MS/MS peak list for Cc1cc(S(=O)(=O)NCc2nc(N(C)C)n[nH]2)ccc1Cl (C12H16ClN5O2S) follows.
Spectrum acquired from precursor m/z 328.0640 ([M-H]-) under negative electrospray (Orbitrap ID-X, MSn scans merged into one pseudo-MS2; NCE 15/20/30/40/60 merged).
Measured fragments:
BIG PEAKS (>30%): 203.989 [C7H7ClNO2S-]. MID-SIZE PEAKS (5-30%): 328.064 [C12H15ClN5O2S-]; 140.027; 79.981 [H2NO2S-]; 78.973 [HNO2S-]; 77.965 [NO2S-]; 63.962 [O2S-]; 61.970 [NOS-]. SMALL PEAKS (<5%): 141.011.
